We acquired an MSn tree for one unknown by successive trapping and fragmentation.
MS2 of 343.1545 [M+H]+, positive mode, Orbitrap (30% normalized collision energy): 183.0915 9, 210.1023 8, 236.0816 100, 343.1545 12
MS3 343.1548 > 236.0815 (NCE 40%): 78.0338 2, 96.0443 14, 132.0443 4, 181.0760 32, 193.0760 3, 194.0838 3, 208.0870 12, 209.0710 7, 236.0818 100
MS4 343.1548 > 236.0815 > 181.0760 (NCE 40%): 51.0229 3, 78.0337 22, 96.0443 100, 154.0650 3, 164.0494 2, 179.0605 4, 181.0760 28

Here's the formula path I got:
C21H19N4O+ -(C7H9N)-> C14H10N3O+ -(C2HNO)-> C12H9N2+
1. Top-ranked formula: C21H18N4O
2. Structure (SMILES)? O=C(NCc1ccccc1)Nc1c(-c2ccccc2)nc2ccccn12
3. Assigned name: 1-BENZYL-3-{2-PHENYLIMIDAZO[1,2-A]PYRIDIN-3-YL}UREA
